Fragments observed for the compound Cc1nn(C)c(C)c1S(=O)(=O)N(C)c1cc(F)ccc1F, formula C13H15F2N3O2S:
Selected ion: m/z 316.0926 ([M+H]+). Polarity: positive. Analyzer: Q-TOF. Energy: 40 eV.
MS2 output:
	ion 94.065: 6
	ion 95.061: 3
	ion 109.076: 11
	ion 110.084: 100
	ion 125.071: 2
	ion 142.047: 12
	ion 143.054: 19
	ion 173.038: 5
CCS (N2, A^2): 163.4
